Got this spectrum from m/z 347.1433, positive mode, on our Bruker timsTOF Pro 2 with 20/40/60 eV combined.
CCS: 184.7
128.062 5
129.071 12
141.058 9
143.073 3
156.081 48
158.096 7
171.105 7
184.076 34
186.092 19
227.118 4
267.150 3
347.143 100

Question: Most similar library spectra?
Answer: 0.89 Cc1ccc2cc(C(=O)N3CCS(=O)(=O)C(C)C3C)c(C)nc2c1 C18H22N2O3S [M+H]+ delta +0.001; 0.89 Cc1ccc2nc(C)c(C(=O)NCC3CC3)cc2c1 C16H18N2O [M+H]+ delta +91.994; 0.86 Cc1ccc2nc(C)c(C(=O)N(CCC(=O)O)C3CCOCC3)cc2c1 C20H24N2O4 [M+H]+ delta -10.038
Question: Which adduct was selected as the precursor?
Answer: [M+H]+
Question: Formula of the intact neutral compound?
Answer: C18H22N2O3S
Question: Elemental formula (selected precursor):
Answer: C18H23N2O3S+
Question: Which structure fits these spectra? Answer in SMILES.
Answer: N1(C(=O)c2cc3ccc(C)cc3nc2C)CCS(=O)(=O)C(C)(C)C1
